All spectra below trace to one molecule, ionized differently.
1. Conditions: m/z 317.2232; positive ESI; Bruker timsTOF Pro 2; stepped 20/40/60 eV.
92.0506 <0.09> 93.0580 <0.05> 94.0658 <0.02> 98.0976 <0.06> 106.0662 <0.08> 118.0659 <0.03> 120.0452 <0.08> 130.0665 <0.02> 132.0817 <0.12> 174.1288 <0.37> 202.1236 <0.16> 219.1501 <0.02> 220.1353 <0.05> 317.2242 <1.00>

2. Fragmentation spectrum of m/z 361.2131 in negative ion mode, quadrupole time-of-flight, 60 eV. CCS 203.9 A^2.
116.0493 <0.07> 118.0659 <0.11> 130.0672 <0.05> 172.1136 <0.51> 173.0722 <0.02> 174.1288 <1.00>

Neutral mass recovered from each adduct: 316.2159 from 317.2232 as [M+H]+, 316.2149 from 361.2131 as [M+HCOO]-.
FORMULA	C19H28N2O2
FRAGMENTS	from the [M+H]+ precursor, 202.1236 C13H16NO+; 174.1288 C12H16N+; 132.0817 C9H10N+; 106.0662 C7H8N+; 92.0506 C6H6N+
SMILES	O=C(NC1CCCCC1O)C(c1cccnc1)C1CCCCC1
NAME	2-cyclohexyl-N-[(1R,2R)-2-hydroxycyclohexyl]-2-(pyridin-3-yl)acetamide
